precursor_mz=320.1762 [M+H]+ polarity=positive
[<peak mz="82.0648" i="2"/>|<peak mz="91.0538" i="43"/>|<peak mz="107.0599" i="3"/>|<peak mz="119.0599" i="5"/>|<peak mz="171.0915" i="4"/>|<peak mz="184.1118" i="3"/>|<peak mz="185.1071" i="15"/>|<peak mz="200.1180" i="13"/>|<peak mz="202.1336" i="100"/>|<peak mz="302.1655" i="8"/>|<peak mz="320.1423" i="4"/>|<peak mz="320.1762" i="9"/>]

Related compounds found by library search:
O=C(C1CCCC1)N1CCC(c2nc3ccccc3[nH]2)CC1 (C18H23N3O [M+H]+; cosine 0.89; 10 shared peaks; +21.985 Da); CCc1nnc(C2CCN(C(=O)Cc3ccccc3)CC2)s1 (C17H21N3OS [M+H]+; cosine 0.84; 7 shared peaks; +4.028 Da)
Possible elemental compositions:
C20H21N3O (+1.4 ppm), C17H22FN3O2 (-2.1 ppm), C18H26NO2P (-3.7 ppm); 12 CHNOPSFCl formulas within 5 ppm
Formula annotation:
C20H21N3O
Which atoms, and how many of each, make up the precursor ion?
C20H22N3O+
Translate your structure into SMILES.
O=C(Cc1ccccc1)N1CCC(c2nc3ccccc3[nH]2)CC1
MS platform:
Orbitrap ID-X
Energy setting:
NCE 45
